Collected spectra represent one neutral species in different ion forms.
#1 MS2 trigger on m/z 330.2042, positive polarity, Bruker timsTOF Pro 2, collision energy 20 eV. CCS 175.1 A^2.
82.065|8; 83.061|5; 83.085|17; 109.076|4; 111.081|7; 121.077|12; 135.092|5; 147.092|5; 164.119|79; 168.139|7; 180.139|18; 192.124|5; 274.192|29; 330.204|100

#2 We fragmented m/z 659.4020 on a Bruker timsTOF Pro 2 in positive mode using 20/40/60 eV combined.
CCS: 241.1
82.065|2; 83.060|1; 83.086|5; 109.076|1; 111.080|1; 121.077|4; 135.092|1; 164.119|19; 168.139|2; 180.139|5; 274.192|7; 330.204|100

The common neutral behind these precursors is 329.1969 from 330.2042 as [M+H]+, 329.1974 from 659.4020 as [2M+H]+.
- Formula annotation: C16H23N7O
- What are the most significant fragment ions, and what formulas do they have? from the [2M+H]+ precursor, 330.204 C16H24N7O+; 180.139 C11H18NO+; 121.077 C7H9N2+; 83.086 C6H11+
- Molecular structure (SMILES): O=C(CC1CCCC1)N1CCCN(c2ccc3nnnn3n2)CC1
